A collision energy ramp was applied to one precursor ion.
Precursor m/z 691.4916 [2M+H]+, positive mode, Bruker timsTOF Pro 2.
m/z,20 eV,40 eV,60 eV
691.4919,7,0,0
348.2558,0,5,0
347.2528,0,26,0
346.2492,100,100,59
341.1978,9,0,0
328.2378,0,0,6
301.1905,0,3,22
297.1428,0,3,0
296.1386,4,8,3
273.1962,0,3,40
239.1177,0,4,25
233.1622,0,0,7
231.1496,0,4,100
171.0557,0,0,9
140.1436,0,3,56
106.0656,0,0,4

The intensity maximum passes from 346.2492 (C20H32N3O2+) at low energy to 231.1496 (C14H19N2O+) at high energy.
Question: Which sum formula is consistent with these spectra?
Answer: C20H31N3O2
Question: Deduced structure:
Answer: CN(C)C(=O)Cc1ccc(NC2CCCN(CC(C)(C)C)C2=O)cc1
Question: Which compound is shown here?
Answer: 2-(4-{[1-(2,2-dimethylpropyl)-2-oxopiperidin-3-yl]amino}phenyl)-N,N-dimethylacetamide
